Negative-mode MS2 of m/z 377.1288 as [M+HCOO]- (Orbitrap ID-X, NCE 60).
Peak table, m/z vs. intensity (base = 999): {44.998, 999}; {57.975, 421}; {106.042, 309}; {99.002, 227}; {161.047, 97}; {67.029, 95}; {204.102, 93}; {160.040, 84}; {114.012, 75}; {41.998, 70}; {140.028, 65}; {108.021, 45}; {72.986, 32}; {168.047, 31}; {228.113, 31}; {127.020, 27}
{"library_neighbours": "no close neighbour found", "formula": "C16H20N4O2S", "fragments": "67.029 C3H3N2-; 41.998 CNO-", "diagnostic_ions": "41.998 = cyanate", "groups": "amide, benzene ring", "smiles": "c1(N2CC(NC(=O)c3ccc(OC(C)C)cc3)C2)nnc(C)s1"}
